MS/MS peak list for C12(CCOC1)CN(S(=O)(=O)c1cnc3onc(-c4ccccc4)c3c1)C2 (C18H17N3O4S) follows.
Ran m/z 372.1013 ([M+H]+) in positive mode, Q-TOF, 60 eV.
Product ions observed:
213.067 5
196.064 94
195.057 100 C12H7N2O+
185.072 21
169.053 24
168.069 86
167.061 23 C11H7N2+
143.037 11
142.065 7
141.058 27
140.050 46
128.050 16
115.055 11
114.048 7
104.050 11
77.040 25 C6H5+
Collision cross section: 192.3
